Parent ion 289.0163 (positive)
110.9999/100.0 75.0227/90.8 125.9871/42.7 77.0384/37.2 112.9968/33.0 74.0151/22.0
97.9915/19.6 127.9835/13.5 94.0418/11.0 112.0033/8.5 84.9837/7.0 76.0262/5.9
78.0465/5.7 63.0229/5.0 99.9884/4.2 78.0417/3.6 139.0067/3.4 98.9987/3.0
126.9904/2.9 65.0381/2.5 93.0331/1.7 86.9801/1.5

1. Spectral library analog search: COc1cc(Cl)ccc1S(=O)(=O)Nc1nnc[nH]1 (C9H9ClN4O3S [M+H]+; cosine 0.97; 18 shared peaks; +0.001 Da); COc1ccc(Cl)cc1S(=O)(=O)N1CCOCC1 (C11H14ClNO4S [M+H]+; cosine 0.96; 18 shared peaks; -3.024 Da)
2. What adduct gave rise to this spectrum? [M+H]+
3. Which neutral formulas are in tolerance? C14H8O5S (-0.8 ppm), C9H9ClN4O3S (+2.2 ppm), C10H7F2N2O4P (-7.4 ppm), C10H9F5S2 (+8.5 ppm), C6H4F4N4O5 (-9.6 ppm); 59 CHNOPSFCl formulas within 10 ppm
4. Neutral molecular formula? C9H9ClN4O3S
5. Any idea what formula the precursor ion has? C9H10ClN4O3S+
6. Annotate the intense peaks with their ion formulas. 110.9999 C6H4Cl+; 78.0465 C6H6+; 77.0384 C6H5+; 75.0227 C6H3+; 74.0151 C6H2+
7. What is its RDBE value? 7
8. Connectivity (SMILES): COc1ccc(Cl)cc1S(=O)(=O)Nc1nc[nH]n1
9. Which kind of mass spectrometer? Bruker timsTOF Pro 2
10. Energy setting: 60 eV
11. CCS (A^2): 158.2
